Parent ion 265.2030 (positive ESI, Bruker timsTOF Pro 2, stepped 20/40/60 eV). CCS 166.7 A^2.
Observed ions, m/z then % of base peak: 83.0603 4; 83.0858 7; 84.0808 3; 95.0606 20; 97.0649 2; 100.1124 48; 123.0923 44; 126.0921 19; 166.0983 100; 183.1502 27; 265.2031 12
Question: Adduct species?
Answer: [M+H]+
Question: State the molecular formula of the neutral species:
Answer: C14H24N4O
Question: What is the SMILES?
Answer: Cc1cnn(CCCNC(=O)N2CCC(C)(C)C2)c1
